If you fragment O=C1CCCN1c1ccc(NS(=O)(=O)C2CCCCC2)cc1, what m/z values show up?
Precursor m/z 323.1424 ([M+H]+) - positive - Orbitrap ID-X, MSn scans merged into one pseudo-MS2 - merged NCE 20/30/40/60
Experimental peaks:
177.1022 = 100 C10H13N2O+,
175.0866 = 45 C10H11N2O+,
69.0333 = 38 C4H5O+,
323.1424 = 22 C16H23N2O3S+,
41.0386 = 16 C3H5+,
121.0759 = 15 C7H9N2+,
107.0602 = 13 C6H7N2+,
93.0572 = 9 C6H7N+,
132.0806 = 8 C9H10N+,
159.0915 = 8 C10H11N2+,
55.0539 = 7 C4H7+,
92.0493 = 6 C6H6N+,
94.0650 = 6 C6H8N+,
80.0494 = 4,
65.0385 = 4,
108.0681 = 3 C6H8N2+
